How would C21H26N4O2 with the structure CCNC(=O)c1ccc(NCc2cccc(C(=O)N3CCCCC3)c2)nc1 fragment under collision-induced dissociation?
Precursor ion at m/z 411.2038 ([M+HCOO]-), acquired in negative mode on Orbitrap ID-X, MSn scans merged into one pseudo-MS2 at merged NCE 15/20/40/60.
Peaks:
Product m/z	norm. int.	Annotation
44.9977	100
93.0456	8	C5H5N2-
164.0827	4	C8H10N3O-
176.0829	3	C9H10N3O-
294.1611	2	C18H20N3O-
365.1983	34	C21H25N4O2-
